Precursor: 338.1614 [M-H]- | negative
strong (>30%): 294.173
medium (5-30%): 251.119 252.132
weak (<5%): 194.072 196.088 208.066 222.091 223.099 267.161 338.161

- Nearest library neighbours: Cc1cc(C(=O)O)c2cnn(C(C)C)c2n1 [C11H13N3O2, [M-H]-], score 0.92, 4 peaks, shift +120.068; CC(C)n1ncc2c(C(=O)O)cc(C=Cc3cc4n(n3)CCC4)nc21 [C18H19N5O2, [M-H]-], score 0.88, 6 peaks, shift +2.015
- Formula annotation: C18H21N5O2
- Peak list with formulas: 294.173 C17H20N5-; 194.072 C12H8N3-
- From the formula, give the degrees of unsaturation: 11
- Functional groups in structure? carboxylic acid, pyridine, pyrazole
- In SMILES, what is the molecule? CCCn1nccc1C=Cc1cc(C(=O)O)c2cnn(C(C)C)c2n1
- Compound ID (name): 1-(propan-2-yl)-6-[2-(1-propyl-1H-pyrazol-5-yl)ethenyl]-1H-pyrazolo[3,4-b]pyridine-4-carboxylic acid
- Instrument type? Bruker timsTOF Pro 2
- CE: 20/40/60 eV combined
- Collision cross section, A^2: 195.3
